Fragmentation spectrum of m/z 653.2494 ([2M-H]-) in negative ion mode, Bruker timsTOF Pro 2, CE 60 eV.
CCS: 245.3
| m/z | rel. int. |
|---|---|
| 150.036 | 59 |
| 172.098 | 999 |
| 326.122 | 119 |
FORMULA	C16H19F2NO4
SMILES	O=C(Cc1ccc(F)cc1F)NCC(C(=O)O)C1CCOCC1
